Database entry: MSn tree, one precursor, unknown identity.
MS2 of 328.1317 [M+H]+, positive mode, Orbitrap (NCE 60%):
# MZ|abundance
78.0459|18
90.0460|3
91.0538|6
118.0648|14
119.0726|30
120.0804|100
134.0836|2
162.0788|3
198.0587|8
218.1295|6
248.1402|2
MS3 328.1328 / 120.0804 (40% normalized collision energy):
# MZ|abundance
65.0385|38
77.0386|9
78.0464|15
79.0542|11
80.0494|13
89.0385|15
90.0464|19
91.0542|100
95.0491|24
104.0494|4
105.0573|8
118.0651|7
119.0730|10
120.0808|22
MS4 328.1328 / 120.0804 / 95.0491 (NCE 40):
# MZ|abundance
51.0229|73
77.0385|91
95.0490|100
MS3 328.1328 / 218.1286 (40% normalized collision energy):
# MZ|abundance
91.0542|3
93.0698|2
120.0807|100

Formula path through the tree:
C14H22N3O4S+, minus C6H12N2O4S gives C8H10N+
C14H22N3O4S+, minus C2H6O3S gives C12H16N3O+
Q: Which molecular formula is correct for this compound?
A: C14H21N3O4S
Q: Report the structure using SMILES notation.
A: CN(c1cccc(CNC(=O)NC2(C)COC2)c1)S(C)(=O)=O
Q: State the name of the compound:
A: 1-{[3-(N-methylmethanesulfonamido)phenyl]methyl}-3-(3-methyloxetan-3-yl)urea
